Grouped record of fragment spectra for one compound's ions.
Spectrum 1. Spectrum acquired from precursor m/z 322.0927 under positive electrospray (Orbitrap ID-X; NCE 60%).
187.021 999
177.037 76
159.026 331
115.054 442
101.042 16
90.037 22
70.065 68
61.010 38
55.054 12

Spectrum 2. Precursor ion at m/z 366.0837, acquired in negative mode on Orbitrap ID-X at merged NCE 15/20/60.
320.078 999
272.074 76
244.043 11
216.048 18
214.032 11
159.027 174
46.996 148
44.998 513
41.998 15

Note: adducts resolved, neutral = 321.0854 from 322.0927 as [M+H]+, 321.0855 from 366.0837 as [M+HCOO]-.
Question: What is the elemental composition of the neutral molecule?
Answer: C16H19NO2S2
Question: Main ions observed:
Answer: from the [M+H]+ precursor, 187.021 C11H7OS+; 159.026 C10H7S+; 70.065 C4H8N+; 61.010 C2H5S+
Question: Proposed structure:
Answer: CSCCC(O)CNC(=O)c1ccc(-c2ccsc2)cc1
Question: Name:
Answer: N-[2-hydroxy-4-(methylsulfanyl)butyl]-4-(thiophen-3-yl)benzamide
